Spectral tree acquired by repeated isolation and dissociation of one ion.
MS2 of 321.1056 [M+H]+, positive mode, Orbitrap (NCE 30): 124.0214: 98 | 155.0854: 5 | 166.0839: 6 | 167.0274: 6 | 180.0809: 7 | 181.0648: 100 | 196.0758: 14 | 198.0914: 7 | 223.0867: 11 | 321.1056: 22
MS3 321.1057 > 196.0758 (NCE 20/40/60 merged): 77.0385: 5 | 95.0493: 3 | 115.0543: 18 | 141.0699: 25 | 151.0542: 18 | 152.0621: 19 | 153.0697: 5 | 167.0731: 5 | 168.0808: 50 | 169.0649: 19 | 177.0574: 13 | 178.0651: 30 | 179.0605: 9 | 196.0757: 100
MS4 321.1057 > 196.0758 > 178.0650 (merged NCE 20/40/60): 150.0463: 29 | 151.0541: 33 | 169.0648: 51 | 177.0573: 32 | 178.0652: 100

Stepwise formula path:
C19H17N2OS+ -(C6H7NS)-> C13H10NO+ -(H2O)-> C13H8N+
- Neutral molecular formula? C19H16N2OS
- Molecular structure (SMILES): Cc1ccc(C=NNC(=O)c2ccc(-c3ccccc3)cc2)s1
